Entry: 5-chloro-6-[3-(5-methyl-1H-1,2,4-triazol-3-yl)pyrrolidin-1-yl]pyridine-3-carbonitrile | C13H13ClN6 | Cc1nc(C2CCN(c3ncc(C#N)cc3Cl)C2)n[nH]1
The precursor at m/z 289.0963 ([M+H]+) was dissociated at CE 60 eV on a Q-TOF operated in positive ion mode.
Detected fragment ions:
S [> 30 %]: 136.991 [C6H2ClN2+], 166.017 [C7H5ClN3+], 103.030 [C6H3N2+], 109.979 [C5HClN+]
M [5–30 %]: 139.006 [C6H4ClN2+], 130.041 [C7H4N3+], 101.014 [C6HN2+], 76.019 [C5H2N+], 124.087 [C6H10N3+], 92.037 [C5H4N2+], 96.056 [C4H6N3+], 78.035 [C5H4N+]
CCS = 166.5
